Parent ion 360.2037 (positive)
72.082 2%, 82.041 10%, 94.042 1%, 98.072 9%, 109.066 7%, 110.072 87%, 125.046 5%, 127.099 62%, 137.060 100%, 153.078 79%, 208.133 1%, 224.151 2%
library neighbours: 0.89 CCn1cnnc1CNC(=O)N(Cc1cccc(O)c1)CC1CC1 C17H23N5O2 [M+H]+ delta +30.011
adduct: [M+H]+
neutral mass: 359.1957
formula: C18H25N5O3
rdbe: 9
smiles: C1(C)(C)CN(C(=O)NCc2ncnn2CC)Cc2ccc(OC)cc2O1
instrument: Bruker timsTOF Pro 2
collision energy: 40 eV
ccs: 186.4
